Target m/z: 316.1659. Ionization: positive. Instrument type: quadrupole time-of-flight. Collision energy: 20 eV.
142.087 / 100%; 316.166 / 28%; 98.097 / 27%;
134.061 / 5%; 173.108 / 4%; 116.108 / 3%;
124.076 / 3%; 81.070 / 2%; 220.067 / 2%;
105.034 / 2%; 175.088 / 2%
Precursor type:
[M+H]+
Neutral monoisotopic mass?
315.1583
From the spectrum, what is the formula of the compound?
C17H21N3O3
Interpreted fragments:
142.087 C7H12NO2+, 116.108 C6H14NO+, 98.097 C6H12N+
SMILES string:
OC1CC(C)CN(C(=O)Nc2c(C)noc2-c2ccccc2)C1
